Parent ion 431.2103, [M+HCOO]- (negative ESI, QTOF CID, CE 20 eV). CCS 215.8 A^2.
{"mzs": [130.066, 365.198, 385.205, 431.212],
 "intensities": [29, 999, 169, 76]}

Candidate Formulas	C21H27FN4O2 (+0.8 ppm), C14H32F2N6S2 (+6.0 ppm), C17H31N4O4P (+9.9 ppm); 69 CHNOPSFCl formulas within 10 ppm
Formula	C21H27FN4O2
Smiles	CCn1nccc1C1OCCCC1CNC(=O)NC1c2ccccc2CC1F
